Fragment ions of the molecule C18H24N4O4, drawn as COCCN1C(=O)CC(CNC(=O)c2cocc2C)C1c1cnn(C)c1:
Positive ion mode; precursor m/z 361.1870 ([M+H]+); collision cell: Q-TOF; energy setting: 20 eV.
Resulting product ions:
142.0867 18
154.0865 100
192.1139 9
204.1139 34
224.1403 38
236.1401 55
361.1877 12
